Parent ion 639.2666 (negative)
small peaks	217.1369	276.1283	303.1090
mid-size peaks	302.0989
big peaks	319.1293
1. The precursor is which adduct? [2M-H]-
2. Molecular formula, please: C16H20N2O5
3. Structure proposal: CC1(C(=O)O)CCN(C(=O)COc2ccc(CC(N)=O)cc2)C1
4. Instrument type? Bruker timsTOF Pro 2
5. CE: 40 eV
6. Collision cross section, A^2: 239.3
